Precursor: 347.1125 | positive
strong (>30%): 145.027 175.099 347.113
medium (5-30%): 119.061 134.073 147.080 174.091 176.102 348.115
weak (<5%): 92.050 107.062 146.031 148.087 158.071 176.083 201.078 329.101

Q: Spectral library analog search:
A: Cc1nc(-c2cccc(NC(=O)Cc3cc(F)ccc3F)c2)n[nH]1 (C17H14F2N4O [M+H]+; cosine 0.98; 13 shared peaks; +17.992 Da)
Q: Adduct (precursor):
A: [M+H]+
Q: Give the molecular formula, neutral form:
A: C17H13F3N4O
Q: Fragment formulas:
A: 145.027 C7H4F3+
Q: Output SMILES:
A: Cc1nc(-c2cccc(NC(=O)Cc3cc(F)c(F)cc3F)c2)n[nH]1
Q: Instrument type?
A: Bruker timsTOF Pro 2
Q: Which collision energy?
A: 40 eV
Q: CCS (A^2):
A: 186.7
